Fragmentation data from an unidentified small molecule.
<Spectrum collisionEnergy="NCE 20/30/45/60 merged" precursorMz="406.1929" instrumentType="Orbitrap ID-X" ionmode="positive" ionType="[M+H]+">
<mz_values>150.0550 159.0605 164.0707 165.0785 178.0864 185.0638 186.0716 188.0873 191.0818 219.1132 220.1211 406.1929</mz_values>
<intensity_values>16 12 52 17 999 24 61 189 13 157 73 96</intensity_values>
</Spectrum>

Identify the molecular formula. C24H24FN3O2
Proposed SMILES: c1(F)ccc(-c2cncc(CN3CCN(c4cccc5c4OCCO5)CC3)c2)cc1
Name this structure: Adoprazine
